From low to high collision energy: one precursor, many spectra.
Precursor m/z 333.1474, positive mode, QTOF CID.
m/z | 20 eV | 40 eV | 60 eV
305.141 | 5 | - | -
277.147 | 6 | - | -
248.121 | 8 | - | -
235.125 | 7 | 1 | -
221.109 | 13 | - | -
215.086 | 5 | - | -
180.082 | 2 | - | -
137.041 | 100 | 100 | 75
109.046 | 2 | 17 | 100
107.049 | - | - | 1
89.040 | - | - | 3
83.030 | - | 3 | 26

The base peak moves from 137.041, C8H6FO+, at the lowest energy to 109.046, C7H6F+, at the highest.
Q: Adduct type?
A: [M+H]+
Q: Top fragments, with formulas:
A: 221.109 C12H14FN2O+, 137.041 C8H6FO+, 109.046 C7H6F+
Q: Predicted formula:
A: C15H17FN6O2
Q: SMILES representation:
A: Cc1cccc(C(=O)N2CCN(C(=O)Cn3cnnn3)CC2)c1F
